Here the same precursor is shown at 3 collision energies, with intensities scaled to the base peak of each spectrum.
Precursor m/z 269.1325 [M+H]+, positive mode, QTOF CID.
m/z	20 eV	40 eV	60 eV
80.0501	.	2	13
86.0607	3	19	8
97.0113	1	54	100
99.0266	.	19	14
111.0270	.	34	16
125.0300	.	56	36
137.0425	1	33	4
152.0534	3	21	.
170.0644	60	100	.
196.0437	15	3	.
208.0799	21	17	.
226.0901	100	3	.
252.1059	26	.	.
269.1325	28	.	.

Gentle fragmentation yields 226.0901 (C11H16NO2S+) as the main ion, while stronger fragmentation makes 97.0113 (C5H5S+) the main ion.
Formula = C13H20N2O2S
Smiles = CC(N)C(C)C(=O)N1CCOC(c2cccs2)C1
